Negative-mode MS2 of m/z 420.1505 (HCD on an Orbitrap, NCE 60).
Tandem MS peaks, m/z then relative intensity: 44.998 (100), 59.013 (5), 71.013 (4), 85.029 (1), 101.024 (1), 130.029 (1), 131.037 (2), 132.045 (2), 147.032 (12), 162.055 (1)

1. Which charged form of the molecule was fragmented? [M+HCOO]-
2. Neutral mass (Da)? 375.1529
3. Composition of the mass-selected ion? C17H26NO11-
4. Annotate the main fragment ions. 71.013 C3H3O2-, 59.013 C2H3O2-, 44.998 CHO2-
5. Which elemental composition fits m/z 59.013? C2H3O2-
6. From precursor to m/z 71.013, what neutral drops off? C14H23NO9
7. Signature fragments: 59.013 = acetate or sugar cross-ring ion
8. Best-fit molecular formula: C16H25NO9
9. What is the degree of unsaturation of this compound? 5
10. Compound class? Organooxygen compounds
11. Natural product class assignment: Amino acids and Peptides / Amino acid glycosides / Cyanogenic glycosides
12. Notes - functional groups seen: alcohol, methoxy, nitrile, glycoside
13. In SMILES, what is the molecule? COC1CC(OC2OC(CO)C(O)C(O)C2O)C(=CC#N)C(O)C1OC
14. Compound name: Simmondsin
